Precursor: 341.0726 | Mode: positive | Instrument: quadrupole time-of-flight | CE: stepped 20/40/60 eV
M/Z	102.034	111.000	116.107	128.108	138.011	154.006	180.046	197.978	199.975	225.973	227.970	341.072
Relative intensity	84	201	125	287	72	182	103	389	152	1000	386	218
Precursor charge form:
[M+H]+
What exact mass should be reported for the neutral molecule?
340.0648
Determine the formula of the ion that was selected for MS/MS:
C15H18ClN2O3S+
Formula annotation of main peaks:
225.973 C9H5ClNO2S+; 197.978 C8H5ClNOS+; 154.006 C7H5ClNO+; 128.108 C7H14NO+; 116.107 C6H14NO+
State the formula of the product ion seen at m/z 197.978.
C8H5ClNOS+
Q: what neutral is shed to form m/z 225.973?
C6H13NO
Formula:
C15H17ClN2O3S
IHD?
8
Detected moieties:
amide, thioether, benzene ring, morpholine, aryl chloride
What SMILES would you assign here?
CC1CN(C(=O)CSc2nc3cc(Cl)ccc3o2)CC(C)O1
